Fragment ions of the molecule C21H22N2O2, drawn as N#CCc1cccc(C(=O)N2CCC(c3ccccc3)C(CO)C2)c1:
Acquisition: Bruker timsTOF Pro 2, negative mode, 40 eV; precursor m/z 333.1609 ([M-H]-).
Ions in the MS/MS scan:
intense: 116.050 [C8H6N-]. moderate: 115.043 [C8H5N-]; 133.065 [C9H9O-]; 144.045 [C9H6NO-]; 159.055 [C9H7N2O-]; 171.055 [C10H7N2O-]; 303.152 [C20H19N2O-]; 303.166; 315.156. faint: 185.075.
CCS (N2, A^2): 183.6
